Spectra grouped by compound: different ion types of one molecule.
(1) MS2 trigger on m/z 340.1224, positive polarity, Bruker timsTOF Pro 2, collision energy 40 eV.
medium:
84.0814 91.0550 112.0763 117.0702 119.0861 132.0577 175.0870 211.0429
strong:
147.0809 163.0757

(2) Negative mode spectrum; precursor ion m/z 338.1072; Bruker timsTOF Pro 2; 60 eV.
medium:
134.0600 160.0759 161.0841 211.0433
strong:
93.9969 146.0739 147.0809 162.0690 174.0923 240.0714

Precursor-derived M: 339.1151 from 340.1224 as [M+H]+, 339.1145 from 338.1072 as [M-H]-.
What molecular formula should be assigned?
C16H21NO5S
Key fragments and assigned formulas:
from the [M+H]+ precursor, 211.0429 C10H11O3S+; 147.0809 C10H11O+; 119.0861 C9H11+; 112.0763 C6H10NO+; 91.0550 C7H7+
Canonical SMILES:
CN(C1CC(C(=O)O)C1)S(=O)(=O)c1ccc2c(c1)CC(C)(C)O2
